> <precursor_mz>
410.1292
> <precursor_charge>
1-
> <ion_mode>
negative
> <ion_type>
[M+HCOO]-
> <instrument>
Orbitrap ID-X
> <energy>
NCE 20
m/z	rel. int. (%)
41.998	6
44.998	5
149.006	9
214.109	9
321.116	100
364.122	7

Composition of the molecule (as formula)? C19H19N5OS. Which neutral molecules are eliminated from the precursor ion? CH2O2 (formic acid from the adduct) to 364.122. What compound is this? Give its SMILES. CCc1c(C#N)c(SC(C(N)=O)c2ccccc2)nc(N(C)C)c1C#N.
